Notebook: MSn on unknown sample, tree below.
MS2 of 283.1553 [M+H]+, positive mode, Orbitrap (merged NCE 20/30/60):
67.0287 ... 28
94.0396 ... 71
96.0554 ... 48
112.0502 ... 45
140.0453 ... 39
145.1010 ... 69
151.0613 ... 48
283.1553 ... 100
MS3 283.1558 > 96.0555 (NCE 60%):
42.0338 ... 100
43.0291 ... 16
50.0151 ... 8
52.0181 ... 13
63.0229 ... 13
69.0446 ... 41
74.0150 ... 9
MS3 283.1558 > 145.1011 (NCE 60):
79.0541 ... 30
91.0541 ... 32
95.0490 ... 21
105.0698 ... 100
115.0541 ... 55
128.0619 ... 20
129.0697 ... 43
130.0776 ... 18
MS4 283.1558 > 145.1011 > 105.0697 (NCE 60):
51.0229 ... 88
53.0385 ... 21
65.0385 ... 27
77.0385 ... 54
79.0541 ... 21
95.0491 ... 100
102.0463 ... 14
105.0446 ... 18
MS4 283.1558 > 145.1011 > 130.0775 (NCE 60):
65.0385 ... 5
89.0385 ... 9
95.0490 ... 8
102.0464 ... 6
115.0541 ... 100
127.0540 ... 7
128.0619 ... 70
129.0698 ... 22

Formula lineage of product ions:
C16H19N4O+ -(C12H13NO)-> C4H6N3+
C16H19N4O+ -(C5H6N4O)-> C11H13+ -(C3H4)-> C8H9+
C16H19N4O+ -(C5H6N4O)-> C11H13+ -(CH3)-> C10H10+
Question: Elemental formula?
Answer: C16H18N4O
Question: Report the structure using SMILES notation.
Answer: Cc1ccccc1C1CCN(C(=O)c2nccnc2N)C1
